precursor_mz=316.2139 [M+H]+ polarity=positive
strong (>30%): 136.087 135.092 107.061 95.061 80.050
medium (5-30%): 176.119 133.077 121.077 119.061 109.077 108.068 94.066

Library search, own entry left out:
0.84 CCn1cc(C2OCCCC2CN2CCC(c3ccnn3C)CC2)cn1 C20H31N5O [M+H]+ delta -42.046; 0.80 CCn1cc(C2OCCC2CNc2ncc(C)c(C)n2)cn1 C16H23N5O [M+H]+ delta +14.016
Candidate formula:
C17H25N5O
Name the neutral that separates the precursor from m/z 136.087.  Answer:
C10H16N2O
Molecular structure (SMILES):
CCOCC1CN(Cc2ccnc(N)c2)CC1c1cnn(C)c1
What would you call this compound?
4-{[(3S,4R)-3-(ethoxymethyl)-4-(1-methyl-1H-pyrazol-4-yl)pyrrolidin-1-yl]methyl}pyridin-2-amine
Instrument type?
Bruker timsTOF Pro 2
Collision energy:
40 eV
Collision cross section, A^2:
179.5
